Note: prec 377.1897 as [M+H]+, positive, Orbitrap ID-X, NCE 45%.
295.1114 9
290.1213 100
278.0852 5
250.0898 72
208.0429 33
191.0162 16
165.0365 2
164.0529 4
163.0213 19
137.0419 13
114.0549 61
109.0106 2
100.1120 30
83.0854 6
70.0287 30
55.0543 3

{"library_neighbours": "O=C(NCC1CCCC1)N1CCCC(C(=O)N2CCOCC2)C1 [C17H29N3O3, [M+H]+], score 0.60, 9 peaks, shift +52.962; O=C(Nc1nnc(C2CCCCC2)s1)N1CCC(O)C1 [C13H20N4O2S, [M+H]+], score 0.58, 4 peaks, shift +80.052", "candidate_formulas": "C20H28N2O3S (+1.0 ppm), C23H24F4 (+2.7 ppm), C18H33O4PS (-3.4 ppm), C17H26F2N2O5 (+3.8 ppm), C13H31ClFN4O3P (+4.8 ppm); 41 CHNOPSFCl formulas within 5 ppm", "formula": "C20H28N2O3S", "precursor_ion": "C20H29N2O3S+", "name": "N-CYCLOHEXYL-2-(MORPHOLINE-4-CARBONYL)-4,5,6,7-TETRAHYDRO-1-BENZOTHIOPHENE-5-CARBOXAMIDE", "smiles": "O=C(NC1CCCCC1)C1CCc2sc(C(=O)N3CCOCC3)cc2C1"}
